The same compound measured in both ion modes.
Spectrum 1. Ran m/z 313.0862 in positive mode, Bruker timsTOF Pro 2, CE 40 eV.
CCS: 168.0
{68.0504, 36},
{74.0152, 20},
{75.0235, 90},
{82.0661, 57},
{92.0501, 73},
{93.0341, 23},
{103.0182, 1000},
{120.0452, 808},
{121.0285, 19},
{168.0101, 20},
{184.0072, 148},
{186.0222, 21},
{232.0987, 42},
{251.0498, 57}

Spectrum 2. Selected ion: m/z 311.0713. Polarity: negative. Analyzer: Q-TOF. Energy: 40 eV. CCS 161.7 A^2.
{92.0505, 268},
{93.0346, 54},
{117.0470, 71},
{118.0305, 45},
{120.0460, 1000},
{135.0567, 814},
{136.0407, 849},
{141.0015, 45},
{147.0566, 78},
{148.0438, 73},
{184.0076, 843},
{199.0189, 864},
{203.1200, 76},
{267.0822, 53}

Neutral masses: 312.0789 from 313.0862 as [M+H]+; 312.0786 from 311.0713 as [M-H]-.
FORMULA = C13H16N2O5S
FRAGMENTS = from the [M+H]+ precursor, 184.0072 C7H6NO3S+, 120.0452 C7H6NO+, 103.0182 C7H3O+, 92.0501 C6H6N+, 75.0235 C6H3+
SMILES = NC(=O)c1ccc(S(=O)(=O)N2CCC(CC(=O)O)C2)cc1
